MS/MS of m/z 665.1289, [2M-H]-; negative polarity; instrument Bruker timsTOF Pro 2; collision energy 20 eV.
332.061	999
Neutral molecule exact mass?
333.0682
What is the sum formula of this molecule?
C13H16FNO6S
Annotated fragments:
332.061 C13H15FNO6S-
